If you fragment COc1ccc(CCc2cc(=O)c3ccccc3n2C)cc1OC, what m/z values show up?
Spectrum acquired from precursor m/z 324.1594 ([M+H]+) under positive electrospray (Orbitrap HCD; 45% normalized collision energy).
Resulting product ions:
121.0645, 4.9 / 131.0852, 2.6 / 149.0595, 6.5 / 151.0751, 100.0 / 159.0804, 2.7
173.0834, 10.7 / 324.1591, 6.4
